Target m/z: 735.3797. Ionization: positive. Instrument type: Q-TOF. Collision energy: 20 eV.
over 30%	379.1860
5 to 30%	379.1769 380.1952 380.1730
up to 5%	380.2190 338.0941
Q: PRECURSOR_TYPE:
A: [2M+Na]+
Q: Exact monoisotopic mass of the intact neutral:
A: 356.1961
Q: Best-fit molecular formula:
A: C18H24N6O2
Q: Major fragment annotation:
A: 379.1860 C18H24N6NaO2+
